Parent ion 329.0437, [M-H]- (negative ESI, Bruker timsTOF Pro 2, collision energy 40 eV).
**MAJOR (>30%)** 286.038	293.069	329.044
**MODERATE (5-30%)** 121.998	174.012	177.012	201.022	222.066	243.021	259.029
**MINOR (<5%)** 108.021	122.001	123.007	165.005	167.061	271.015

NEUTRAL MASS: 330.0520
PRECURSOR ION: C15H10ClN4O3-
FRAGMENTS: 293.069 C15H9N4O3-
NEUTRAL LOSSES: ClH (hydrogen chloride) to 293.069
FORMULA: C15H11ClN4O3
RDBE: 12
GROUPS: phenol, benzene ring, pyrimidine, aryl chloride
SMILES: Cn1c(=O)[nH]c(=O)c2nc(C=Cc3ccccc3Cl)c(O)nc21
NAME: 6-[2-(2-chlorophenyl)ethenyl]-7-hydroxy-1-methyl-1,2,3,4-tetrahydropteridine-2,4-dione
